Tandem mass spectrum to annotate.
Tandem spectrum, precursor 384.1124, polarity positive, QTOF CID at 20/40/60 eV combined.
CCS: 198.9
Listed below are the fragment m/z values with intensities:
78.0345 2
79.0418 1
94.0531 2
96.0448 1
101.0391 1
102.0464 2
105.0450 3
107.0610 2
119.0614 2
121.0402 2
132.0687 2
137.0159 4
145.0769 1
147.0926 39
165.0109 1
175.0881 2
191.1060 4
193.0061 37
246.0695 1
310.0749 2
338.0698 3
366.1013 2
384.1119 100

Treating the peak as [M+H]+ leaves a neutral of 384.1124 - 1.0073 = 383.1051 Da.
Elemental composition C20H18ClN3O3 (+3.8 ppm, RDBE 13), picked from 141 formulas within 10 ppm.
How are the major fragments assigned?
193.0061 C10H6ClO2+, loss of C10H13N3O
147.0926 C9H11N2+, loss of C11H8ClNO3
137.0159 C8H6Cl+, loss of C12H13N3O3
Portions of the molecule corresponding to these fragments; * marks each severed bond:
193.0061 *C(=O)c1oc2c(Cl)cccc2c1C
Hence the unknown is Cc1c(C(=O)NC2CCCN(c3cccnc3)C2=O)oc2c(Cl)cccc12, corresponding to C20H18ClN3O3.
